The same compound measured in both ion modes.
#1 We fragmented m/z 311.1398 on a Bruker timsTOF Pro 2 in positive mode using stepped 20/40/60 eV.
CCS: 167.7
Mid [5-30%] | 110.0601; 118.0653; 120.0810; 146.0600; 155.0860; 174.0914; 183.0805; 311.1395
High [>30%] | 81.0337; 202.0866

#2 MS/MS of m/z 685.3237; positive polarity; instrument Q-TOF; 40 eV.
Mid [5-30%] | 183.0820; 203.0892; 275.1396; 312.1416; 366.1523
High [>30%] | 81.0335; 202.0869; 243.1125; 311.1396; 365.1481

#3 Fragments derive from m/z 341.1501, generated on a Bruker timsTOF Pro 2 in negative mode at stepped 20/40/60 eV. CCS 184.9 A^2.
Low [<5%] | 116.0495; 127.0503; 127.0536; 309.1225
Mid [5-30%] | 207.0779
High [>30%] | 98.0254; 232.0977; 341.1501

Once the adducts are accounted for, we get 342.1587 from 311.1398 as [M+H-CH3OH]+; 342.1582 from 685.3237 as [2M+H]+; 342.1574 from 341.1501 as [M-H]-.
Which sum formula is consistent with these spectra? C19H22N2O4
Major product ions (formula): from the [2M+H]+ precursor, 311.1396 C18H19N2O3+, 275.1396 C15H19N2O3+, 243.1125 C14H15N2O2+, 202.0869 C12H12NO2+, 81.0335 C5H5O+
Proposed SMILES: COCc1ccccc1CNC(=O)C1CC(=O)N(Cc2ccco2)C1
